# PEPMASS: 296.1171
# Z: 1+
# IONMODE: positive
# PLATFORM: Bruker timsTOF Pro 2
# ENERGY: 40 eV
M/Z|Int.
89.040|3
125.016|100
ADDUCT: [M+H]+
CANDIDATE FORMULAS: C14H18ClN3O2 (+3.6 ppm), C12H14FN5O3 (+6.0 ppm), C17H14FN3O (-7.7 ppm), C9H16ClF2N7 (-8.7 ppm), C11H19ClF5N (-9.5 ppm); 30 CHNOPSFCl formulas within 10 ppm
FORMULA: C14H18ClN3O2
FRAGMENTS: 125.016 C7H6Cl+, 89.040 C7H5+
SMILES: NC(=O)NC(=O)CCN(Cc1ccc(Cl)cc1)C1CC1
